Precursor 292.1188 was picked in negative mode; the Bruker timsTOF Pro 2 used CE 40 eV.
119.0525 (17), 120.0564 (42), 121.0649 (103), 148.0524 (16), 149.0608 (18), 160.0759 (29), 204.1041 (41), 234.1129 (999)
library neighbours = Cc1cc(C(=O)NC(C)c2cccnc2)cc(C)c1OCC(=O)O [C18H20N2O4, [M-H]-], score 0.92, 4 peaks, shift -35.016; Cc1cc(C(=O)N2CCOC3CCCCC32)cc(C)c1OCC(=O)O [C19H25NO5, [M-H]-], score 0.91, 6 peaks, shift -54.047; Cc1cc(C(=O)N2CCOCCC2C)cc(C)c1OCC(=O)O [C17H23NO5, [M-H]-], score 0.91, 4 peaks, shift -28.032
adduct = [M-H]-
candidate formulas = C13H21F2NO2S (-0.1 ppm), C15H19NO5 (-0.8 ppm), C16H15N5O (-5.4 ppm); 24 CHNOPSFCl formulas within 10 ppm
formula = C15H19NO5
precursor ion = C15H18NO5-
fragments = 234.1129 C13H16NO3-, 121.0649 C8H9O-, 120.0564 C8H8O-
groups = carboxylic acid; amide; benzene ring; morpholine
smiles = Cc1cc(C(=O)N2CCOCC2)cc(C)c1OCC(=O)O
